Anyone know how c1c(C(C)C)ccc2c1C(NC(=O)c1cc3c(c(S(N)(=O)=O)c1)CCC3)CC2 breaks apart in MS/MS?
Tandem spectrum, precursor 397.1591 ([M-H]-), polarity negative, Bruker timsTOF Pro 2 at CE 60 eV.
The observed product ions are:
m/z          I            Annotation
61.971       85           NOS-
63.964       47           O2S-
78.974       52           HNO2S-
79.982       999          H2NO2S-
195.036      48           C9H9NO2S-
196.045      72           C9H10NO2S-
CCS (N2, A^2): 209.4
